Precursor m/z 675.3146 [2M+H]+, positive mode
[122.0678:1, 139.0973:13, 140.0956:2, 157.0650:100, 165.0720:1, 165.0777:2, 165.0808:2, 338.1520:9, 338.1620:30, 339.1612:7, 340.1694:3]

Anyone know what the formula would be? C18H19N5O2. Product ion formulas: 338.1620 C18H20N5O2+, 157.0650 C11H9O+, 139.0973 C6H11N4+. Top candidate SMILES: O=C(NCc1nnc2n1CCC2)NC(c1ccccc1)c1ccco1. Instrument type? Bruker timsTOF Pro 2. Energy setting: 40 eV. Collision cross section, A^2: 249.6.
